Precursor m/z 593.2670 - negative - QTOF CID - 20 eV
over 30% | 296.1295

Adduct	[2M-H]-
Formula	C18H19NO3
Fragments	296.1295 C18H18NO3-
Rdbe	10
